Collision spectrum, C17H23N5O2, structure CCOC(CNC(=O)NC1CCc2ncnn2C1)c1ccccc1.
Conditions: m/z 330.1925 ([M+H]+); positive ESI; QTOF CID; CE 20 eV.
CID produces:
strong: 165.077 [C7H9N4O+]; 284.152 [C15H18N5O+]. medium: 120.081 [C8H10N+]; 330.193 [C17H24N5O2+].
CCS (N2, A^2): 181.6
